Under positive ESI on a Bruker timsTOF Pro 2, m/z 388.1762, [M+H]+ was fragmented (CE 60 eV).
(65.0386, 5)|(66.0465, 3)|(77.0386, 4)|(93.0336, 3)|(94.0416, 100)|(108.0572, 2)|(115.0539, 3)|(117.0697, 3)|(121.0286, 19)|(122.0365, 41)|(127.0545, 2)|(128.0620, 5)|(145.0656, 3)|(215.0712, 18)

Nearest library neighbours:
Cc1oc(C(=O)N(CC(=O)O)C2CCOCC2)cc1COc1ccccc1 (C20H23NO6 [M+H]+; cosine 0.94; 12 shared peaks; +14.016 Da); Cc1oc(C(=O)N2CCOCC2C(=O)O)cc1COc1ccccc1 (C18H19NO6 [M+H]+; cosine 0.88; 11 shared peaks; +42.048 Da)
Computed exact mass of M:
387.1682
Which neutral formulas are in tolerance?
C21H25NO6 (+1.9 ppm), C11H26FN7O5S (-2.8 ppm), C14H22FN7O5 (+5.9 ppm), C15H30ClNO8 (+7.6 ppm); 79 CHNOPSFCl formulas within 10 ppm
Formula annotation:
C21H25NO6
What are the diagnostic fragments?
77.0386 = phenyl
Predicted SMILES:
OC(=O)CCN(C(=O)c1cc(COc2ccccc2)c(C)o1)C1CCOCC1
